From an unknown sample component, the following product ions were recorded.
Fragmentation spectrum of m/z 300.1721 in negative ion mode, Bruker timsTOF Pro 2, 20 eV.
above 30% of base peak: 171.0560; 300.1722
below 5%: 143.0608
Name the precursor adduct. [M-H]-
Top-ranked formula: C17H23N3O2
Q: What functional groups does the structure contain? amide; alcohol; benzene ring; imidazole
2D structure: O=C(CCc1nc2ccccc2[nH]1)N1CCCCCC1CO
